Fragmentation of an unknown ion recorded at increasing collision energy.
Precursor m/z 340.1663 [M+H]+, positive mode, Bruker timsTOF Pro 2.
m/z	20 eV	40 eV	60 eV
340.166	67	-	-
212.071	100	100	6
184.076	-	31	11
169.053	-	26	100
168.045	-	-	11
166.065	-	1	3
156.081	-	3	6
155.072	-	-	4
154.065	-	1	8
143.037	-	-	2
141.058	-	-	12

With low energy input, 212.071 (C13H10NO2+) is the prominent product ion; with high energy input, 169.053 (C11H7NO+) is.
{"fragments": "212.071 C13H10NO2+, 184.076 C12H10NO+, 169.053 C11H7NO+, 168.045 C11H6NO+, 141.058 C10H7N+", "formula": "C19H21N3O3", "smiles": "c1(-c2cc(C(=O)N3CC(C)C(C(N)=O)C3)ccc2OC)ccccn1"}
